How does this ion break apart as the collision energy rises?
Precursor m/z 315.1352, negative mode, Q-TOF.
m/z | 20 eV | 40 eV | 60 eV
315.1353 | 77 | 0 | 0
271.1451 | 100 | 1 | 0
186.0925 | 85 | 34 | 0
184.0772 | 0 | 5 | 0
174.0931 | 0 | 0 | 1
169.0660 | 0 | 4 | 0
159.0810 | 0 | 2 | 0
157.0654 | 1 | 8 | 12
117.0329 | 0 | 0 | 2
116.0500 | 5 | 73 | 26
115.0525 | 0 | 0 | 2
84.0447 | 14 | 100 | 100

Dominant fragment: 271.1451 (C16H19N2O2-) at low energy, 84.0447 (C4H6NO-) at high energy.
1. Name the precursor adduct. [M-H]-
2. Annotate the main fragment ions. 271.1451 C16H19N2O2-, 186.0925 C12H12NO-, 157.0654 C11H9O-, 116.0500 C8H6N-, 84.0447 C4H6NO-
3. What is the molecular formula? C17H20N2O4
4. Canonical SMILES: O=C1CCCN1Cc1ccccc1CNC(=O)C1(C(=O)O)CC1
